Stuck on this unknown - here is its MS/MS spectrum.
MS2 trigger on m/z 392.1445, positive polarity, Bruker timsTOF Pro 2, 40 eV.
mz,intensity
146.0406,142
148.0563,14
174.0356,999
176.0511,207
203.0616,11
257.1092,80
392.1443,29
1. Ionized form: [M+H]+
2. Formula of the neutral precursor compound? C19H22FN3O3S
3. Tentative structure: O=C(c1cnc2ccc(F)cc2c1)N1CCC(N2CCS(=O)(=O)CC2)CC1
